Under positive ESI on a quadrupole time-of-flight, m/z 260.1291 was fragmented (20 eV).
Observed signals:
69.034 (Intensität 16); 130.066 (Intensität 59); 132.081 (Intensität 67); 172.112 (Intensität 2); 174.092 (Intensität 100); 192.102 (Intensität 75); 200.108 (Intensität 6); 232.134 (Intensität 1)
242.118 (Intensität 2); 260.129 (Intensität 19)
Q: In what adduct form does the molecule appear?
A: [M+H]+
Q: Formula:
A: C15H17NO3
Q: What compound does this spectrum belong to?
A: 2-(1-cyclopropanecarbonyl-1,2,3,4-tetrahydroquinolin-4-yl)acetic acid
Q: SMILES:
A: C1(C(=O)N2CCC(CC(=O)O)c3ccccc32)CC1
